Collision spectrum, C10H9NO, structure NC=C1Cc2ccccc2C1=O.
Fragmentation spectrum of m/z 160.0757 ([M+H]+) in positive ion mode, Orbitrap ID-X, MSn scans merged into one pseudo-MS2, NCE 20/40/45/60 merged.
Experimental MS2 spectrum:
+++ (over 30%): m/z 160.0759 [C10H10NO+] 115.0542 [C9H7+]
++ (5 to 30%): m/z 142.0652 [C10H8N+] 91.0542 [C7H7+] 89.0386 [C7H5+] 80.0245 65.0386 63.0229
